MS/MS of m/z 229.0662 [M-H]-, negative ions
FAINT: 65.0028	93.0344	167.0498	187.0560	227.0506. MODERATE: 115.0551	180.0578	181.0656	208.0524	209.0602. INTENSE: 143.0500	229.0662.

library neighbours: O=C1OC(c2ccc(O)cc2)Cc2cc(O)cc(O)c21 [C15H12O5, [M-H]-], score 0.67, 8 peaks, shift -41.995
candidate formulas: C9H12ClFN4 (+0.1 ppm), C6H15FN2O4S (-0.8 ppm), C17H10O (+1.4 ppm), C9H11F5O (+2.0 ppm), C14H11FO2 (-3.6 ppm); 9 CHNOPSFCl formulas within 5 ppm
formula: C14H11FO2
fragments: 209.0602 C14H9O2-; 181.0656 C13H9O-
smiles: c1c(O)cc(C=Cc2ccc(O)cc2)cc1F
instrument: Orbitrap ID-X, MSn scans merged into one pseudo-MS2
collision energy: stepped or merged NCE 20/40/45/60
